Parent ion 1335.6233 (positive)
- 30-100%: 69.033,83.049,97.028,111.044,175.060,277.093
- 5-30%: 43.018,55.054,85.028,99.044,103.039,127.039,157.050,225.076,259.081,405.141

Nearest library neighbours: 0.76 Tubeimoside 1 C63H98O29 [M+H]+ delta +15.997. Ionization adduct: [M+H]+. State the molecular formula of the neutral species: C63H98O30. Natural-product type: Terpenoids > Triterpenoids > Oleanane triterpenoids. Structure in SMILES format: CC1OC2OC3C(OCC(O)C3O)OC(=O)C34CCC(C)(C)CC3C3=CCC5C6(C)CC(O)C(OC7OC(CO)C(O)C(O)C7OC7OCC(OC(=O)CC(C)(O)CC(=O)OC1C(OC1OCC(O)C(O)C1O)C2O)C(O)C7O)C(C)(CO)C6CCC5(C)C3(C)CC4O. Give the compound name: Tubeimoside II. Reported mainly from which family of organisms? Cucurbitaceae. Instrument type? Orbitrap ID-X, MSn scans merged into one pseudo-MS2. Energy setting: merged NCE 15/20/40/60.
